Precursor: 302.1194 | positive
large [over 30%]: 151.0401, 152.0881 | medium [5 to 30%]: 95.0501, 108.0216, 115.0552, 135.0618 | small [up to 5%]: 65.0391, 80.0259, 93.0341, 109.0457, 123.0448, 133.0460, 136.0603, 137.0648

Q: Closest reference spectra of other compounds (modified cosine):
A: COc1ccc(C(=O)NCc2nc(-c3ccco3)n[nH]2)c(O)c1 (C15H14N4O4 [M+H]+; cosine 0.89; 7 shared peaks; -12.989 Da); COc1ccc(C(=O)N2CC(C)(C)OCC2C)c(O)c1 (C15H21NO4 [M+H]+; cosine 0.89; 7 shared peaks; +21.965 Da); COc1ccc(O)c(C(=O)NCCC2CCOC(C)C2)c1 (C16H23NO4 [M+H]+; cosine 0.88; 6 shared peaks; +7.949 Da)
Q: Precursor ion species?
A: [M+H]+
Q: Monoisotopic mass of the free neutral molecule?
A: 301.1114
Q: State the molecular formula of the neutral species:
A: C17H16FNO3
Q: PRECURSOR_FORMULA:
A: C17H17FNO3+
Q: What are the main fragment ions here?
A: 152.0881 C9H11FN+; 151.0401 C8H7O3+; 135.0618 C9H8F+; 109.0457 C7H6F+
Q: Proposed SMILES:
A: COc1ccc(C(=O)NC2(c3cccc(F)c3)CC2)c(O)c1
Q: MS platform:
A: Bruker timsTOF Pro 2
Q: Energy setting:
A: 20/40/60 eV combined
Q: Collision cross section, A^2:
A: 169.4
